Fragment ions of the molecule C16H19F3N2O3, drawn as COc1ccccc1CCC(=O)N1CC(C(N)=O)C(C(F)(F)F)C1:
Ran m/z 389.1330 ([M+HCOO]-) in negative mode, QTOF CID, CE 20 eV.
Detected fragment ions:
# Moderate
112.0198 121.0401 141.0461 178.0875 343.1249
# Intense
283.1084 303.1146 323.1201
Collision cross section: 191.8
